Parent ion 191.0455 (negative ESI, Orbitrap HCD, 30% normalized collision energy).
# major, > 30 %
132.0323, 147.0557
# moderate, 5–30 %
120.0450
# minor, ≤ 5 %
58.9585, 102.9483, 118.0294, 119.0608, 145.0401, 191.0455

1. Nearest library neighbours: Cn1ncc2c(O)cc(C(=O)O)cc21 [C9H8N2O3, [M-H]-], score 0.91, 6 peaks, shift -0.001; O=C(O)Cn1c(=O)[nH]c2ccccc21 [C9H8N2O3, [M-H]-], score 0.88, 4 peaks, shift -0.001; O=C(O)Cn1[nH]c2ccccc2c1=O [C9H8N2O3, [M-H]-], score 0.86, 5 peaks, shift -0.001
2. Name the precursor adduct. [M-H]-
3. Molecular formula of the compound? C9H8N2O3
4. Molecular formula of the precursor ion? C9H7N2O3-
5. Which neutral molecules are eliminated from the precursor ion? CO2 (carbon dioxide) to 147.0557, CH2O2 (formic acid (or H2O + CO)) to 145.0401
6. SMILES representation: Cn1ncc2cc(C(=O)O)cc(O)c21
